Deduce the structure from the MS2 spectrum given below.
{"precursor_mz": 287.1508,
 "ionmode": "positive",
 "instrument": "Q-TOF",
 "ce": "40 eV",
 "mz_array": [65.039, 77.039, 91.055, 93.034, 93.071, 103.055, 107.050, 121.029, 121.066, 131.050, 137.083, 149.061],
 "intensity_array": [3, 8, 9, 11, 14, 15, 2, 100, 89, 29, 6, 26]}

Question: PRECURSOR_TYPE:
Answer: [M+H]+
Question: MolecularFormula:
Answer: C15H18N4O2
Question: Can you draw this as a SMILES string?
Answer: CCOc1ccccc1C(=O)NCc1nnc2n1CCC2
